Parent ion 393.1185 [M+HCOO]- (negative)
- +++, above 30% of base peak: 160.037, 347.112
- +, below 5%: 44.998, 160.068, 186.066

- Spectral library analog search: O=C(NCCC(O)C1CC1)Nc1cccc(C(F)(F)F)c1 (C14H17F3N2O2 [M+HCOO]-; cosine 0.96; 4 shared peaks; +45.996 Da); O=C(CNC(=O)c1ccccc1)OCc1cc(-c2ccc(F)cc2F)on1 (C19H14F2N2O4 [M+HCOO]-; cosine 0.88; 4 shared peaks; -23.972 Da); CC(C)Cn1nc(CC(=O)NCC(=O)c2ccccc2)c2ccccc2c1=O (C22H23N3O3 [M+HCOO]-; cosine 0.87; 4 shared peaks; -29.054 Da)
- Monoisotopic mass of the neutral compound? 348.1198
- Elemental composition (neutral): C17H15F3N4O
- Annotate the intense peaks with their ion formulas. 347.112 C17H14F3N4O-; 160.037 C7H5F3N-
- Which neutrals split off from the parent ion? CH2O2 (formic acid from the adduct) to 347.112
- Annotated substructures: urea; benzene ring; imidazole; trifluoromethyl
- SMILES: Cc1nc2cc(NC(=O)Nc3cccc(C(F)(F)F)c3)ccc2n1C
- MS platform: Orbitrap ID-X
- CE: 15% (normalized)
